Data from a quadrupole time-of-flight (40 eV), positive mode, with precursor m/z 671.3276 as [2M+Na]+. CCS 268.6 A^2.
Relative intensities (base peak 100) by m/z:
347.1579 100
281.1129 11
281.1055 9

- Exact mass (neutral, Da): 324.1699
- Candidate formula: C17H20N6O
- Contained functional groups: amide; pyrrolidine; pyrazole
- Top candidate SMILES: Cc1c(C(=O)N2CC3C4C=CC(C4)C3C2)nnn1-c1cnn(C)c1
